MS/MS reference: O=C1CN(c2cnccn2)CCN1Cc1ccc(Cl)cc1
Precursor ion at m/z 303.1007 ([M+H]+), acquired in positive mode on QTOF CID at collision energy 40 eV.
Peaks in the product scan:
81.0456,355
95.0610,82
107.0604,39
108.0560,461
120.0558,67
121.0402,69
122.0716,87
125.0157,1000
134.0721,54
136.0866,43
178.0855,82
195.0685,38
303.1003,47
